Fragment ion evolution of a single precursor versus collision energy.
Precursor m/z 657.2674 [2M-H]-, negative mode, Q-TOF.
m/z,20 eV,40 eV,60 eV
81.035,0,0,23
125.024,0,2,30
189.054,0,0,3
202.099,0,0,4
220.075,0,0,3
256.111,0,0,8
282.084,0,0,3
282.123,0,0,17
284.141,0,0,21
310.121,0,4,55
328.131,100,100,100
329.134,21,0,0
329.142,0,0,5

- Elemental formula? C17H19N3O4
- Which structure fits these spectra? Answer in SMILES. COc1ccc(Cn2nccc2NC(=O)C2CCC2C(=O)O)cc1
